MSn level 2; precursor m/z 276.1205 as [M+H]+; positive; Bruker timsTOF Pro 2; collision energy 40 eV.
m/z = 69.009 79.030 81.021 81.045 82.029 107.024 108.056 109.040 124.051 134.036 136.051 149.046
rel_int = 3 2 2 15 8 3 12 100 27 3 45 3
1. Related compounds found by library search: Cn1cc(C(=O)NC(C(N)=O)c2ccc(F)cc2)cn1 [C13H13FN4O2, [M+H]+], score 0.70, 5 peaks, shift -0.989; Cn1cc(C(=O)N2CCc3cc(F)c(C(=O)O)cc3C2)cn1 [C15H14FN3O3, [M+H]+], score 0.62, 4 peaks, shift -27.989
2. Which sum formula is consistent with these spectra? C11H13N7O2
3. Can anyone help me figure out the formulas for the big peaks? 149.046 C6H5N4O+; 109.040 C5H5N2O+; 107.024 C5H3N2O+; 82.029 C4H4NO+; 81.045 C4H5N2+
4. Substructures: pyrazole
5. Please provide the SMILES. CC(C)c1noc(Cn2nnc3c(cnn3C)c2=O)n1
